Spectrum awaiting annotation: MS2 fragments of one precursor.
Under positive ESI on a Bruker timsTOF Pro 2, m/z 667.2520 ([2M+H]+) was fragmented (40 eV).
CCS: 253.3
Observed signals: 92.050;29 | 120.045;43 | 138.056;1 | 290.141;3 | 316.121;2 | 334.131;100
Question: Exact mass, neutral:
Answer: 333.1226
Question: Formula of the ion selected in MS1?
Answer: C36H31N10O4+
Question: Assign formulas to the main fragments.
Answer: 334.131 C18H16N5O2+; 290.141 C17H16N5+; 92.050 C6H6N+
Question: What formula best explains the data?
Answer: C18H15N5O2
Question: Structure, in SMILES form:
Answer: Cc1cccnc1-c1nc(-c2cccc(-n3c(C)c[nH]c3=O)c2)no1
